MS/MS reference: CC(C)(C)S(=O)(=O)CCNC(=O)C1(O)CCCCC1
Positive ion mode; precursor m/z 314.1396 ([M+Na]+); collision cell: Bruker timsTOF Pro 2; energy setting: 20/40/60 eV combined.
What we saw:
314.140|100% / 258.077|66% / 176.105|6% (C9H15NNaO+) / 134.061|12% / 106.066|73% (C7H8N+) / 79.055|7% (C6H7+) / 77.039|8%
